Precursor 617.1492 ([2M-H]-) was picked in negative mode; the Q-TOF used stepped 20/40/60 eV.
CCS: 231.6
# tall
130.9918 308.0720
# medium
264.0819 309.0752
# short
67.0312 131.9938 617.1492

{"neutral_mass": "309.0783", "formula": "C13H15N3O4S", "smiles": "CC(C)(C(=O)O)c1ccc(NS(=O)(=O)c2cnc[nH]2)cc1"}
